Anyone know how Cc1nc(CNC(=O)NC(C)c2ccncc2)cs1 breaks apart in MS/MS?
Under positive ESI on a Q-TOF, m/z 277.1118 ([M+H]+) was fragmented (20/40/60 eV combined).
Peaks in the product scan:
mass/charge        Relative intensity assignment
277.1128           4                  C13H17N4OS+
155.0280           9                  C6H7N2OS+
149.0711           16                 C8H9N2O+
134.0478           3                  C7H6N2O+
129.0486           52                 C5H9N2S+
127.0989           3
123.0919           6                  C7H11N2+
121.0769           7                  C7H9N2+
112.0220           100                C5H6NS+
106.0653           16                 C7H8N+
106.0526           3                  C6H6N2+
80.0495            5                  C5H6N+
79.0420            4                  C5H5N+
70.9954            25
CCS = 162.2
